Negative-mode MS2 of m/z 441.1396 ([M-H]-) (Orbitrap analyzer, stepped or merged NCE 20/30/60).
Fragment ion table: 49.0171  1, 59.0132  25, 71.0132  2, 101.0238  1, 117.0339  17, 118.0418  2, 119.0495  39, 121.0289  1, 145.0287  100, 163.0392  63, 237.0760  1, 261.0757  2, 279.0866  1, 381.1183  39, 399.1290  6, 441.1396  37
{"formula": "C20H26O11", "smiles": "CC(=O)OCC(COC1OC(CO)C(O)C(O)C1O)OC(=O)C=Cc1ccc(O)cc1", "name": "Regaloside I"}
